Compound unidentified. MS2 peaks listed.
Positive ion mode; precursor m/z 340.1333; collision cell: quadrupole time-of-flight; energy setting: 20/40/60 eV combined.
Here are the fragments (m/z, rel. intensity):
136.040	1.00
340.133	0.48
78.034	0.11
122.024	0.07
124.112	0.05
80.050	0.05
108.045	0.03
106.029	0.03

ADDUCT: [M+H]+
FORMULA: C15H21N3O4S
SMILES: COc1ncccc1C(=O)N1CC(S(=O)(=O)NC2CCCC2)C1
